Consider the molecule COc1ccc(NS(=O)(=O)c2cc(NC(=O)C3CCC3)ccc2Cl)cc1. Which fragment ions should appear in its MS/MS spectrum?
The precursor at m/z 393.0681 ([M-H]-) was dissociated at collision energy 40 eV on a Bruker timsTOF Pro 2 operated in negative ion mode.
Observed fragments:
(378.046, 18) = C17H15ClN2O4S- | (342.068, 5) = C17H14N2O4S- | (314.083, 3) = C17H16NO3S- | (272.016, 77) = C11H11ClNO3S- | (250.074, 8) | (208.054, 82) = C11H11ClNO- | (207.046, 100) | (180.023, 2) = C9H7ClNO- | (169.990, 3) = C6H4NO3S- | (106.030, 3) = C6H4NO-
